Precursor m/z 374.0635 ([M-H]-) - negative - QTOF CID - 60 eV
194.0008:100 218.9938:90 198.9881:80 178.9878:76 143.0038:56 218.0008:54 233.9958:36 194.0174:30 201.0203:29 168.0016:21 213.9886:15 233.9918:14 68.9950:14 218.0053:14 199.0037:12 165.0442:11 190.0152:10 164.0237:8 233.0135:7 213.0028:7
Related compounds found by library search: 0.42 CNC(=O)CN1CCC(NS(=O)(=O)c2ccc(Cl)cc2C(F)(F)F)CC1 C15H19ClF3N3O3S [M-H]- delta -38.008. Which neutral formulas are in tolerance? C14H13ClF3N5O2 (-0.6 ppm), C17H14F5NOS (-2.3 ppm), C25H10FNO2 (+3.3 ppm), C15H18ClNO8 (-3.5 ppm), C14H22Cl2F2NO2P (-6.8 ppm); 146 CHNOPSFCl formulas within 10 ppm. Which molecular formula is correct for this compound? C14H13ClF3N5O2. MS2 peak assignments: 178.9878 C7H3ClF3-, 68.9950 CF3-. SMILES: O=C(O)C1CCCN1Cc1nnnn1-c1ccc(Cl)cc1C(F)(F)F. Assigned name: (2R)-1-({1-[4-chloro-2-(trifluoromethyl)phenyl]-1H-1,2,3,4-tetrazol-5-yl}methyl)pyrrolidine-2-carboxylic acid.
